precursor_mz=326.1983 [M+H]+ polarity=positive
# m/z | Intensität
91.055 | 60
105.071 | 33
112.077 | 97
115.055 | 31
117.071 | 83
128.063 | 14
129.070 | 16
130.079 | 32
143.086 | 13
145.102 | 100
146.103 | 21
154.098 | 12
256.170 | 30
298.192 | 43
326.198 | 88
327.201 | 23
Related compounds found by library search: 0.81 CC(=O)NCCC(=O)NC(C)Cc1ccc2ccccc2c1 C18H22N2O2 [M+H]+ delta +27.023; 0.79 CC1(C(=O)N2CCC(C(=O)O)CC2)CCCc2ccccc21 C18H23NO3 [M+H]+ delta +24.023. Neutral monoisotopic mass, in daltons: 325.1903. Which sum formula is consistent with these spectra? C18H23N5O. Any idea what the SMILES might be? CC1(c2ccccc2)CCCN1C(=O)C1CCc2nnnn2CC1. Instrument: Bruker timsTOF Pro 2. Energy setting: 20/40/60 eV combined. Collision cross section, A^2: 177.3.
